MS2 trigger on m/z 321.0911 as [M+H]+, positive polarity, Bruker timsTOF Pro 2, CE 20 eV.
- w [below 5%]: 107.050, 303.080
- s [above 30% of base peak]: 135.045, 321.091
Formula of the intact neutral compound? C15H16N2O4S
Assign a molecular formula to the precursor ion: C15H17N2O4S+
Main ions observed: 303.080 C15H15N2O3S+, 135.045 C8H7O2+, 107.050 C7H7O+
So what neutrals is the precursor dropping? H2O (water) to 303.080
Identify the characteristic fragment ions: 135.045 = methylenedioxybenzyl or methoxybenzoyl
Structure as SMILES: c1ccc(C(=O)Nc2nc(CC)c(C(=O)OC)s2)cc1OC
Structure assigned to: methyl 4-ethyl-2-(3-methoxybenzamido)-1,3-thiazole-5-carboxylate
